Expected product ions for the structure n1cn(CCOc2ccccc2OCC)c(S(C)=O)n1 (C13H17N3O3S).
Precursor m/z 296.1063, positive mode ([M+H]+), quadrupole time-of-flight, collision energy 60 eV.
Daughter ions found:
121.029 (100)[C7H5O2+]  77.039 (55)[C6H5+]  81.034 (44)[C5H5O+]  117.000 (42)  91.055 (40)[C7H7+]  83.048 (27)[C5H7O+]  80.026 (24)[C3H2N3+]  109.029 (23)[C6H5O2+]  65.039 (21)[C5H5+]  86.035 (19)  136.051 (18)  123.044 (18)[C7H7O2+]  85.027 (16)  94.041 (15)[C4H4N3+]  128.028 (14)[C4H6N3S+]  79.054 (12)[C6H7+]
